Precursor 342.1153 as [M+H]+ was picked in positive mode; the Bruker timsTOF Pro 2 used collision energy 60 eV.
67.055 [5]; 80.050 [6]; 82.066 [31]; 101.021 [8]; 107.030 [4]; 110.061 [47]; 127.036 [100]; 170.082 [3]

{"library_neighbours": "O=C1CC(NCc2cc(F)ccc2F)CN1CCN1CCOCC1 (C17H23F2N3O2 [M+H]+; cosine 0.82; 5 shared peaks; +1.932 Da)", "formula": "C16H17F2NO5", "name": "3-{1-[2-(2,3-difluorophenyl)acetamido]-2-methoxy-2-oxoethyl}cyclobutane-1-carboxylic acid", "smiles": "COC(=O)C(NC(=O)Cc1cccc(F)c1F)C1CC(C(=O)O)C1"}
